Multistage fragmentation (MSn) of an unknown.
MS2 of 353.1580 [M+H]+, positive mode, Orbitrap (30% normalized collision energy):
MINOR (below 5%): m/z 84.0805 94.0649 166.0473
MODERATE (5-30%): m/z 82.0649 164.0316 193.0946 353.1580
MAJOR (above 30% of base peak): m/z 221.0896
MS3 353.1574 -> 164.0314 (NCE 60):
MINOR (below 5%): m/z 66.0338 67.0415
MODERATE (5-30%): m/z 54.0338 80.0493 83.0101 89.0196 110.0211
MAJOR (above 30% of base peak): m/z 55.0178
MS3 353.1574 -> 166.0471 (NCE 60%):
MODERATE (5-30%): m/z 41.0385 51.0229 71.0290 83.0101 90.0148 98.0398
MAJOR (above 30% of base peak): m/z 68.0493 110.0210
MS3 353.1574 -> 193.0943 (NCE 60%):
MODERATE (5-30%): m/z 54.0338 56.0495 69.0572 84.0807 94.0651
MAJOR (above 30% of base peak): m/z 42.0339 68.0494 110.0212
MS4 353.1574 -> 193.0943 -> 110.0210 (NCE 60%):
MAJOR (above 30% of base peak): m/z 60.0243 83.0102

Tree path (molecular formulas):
C17H20F3N4O+ -(C11H15N3)-> C6H5F3NO+
C17H20F3N4O+ -(C11H13N3)-> C6H7F3NO+
C17H20F3N4O+ -(C9H8N2O)-> C8H12F3N2+ -(C5H9N)-> C3H3F3N+
Top-ranked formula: C17H19F3N4O
SMILES: Cc1nc2ccccc2n1C1CN(C2CCN(CC(F)(F)F)C2=O)C1
